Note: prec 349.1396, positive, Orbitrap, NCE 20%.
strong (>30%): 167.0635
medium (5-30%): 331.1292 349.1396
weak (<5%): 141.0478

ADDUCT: [M+H]+
NEUTRAL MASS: 348.1330
FORMULA: C18H24N2OS2
FRAGMENTS: 331.1292 C18H23N2S2+; 167.0635 C8H11N2S+
SMILES: Cc1cc(C)nc(SCC[S+]([O-])c2ccc(C(C)(C)C)cc2)n1
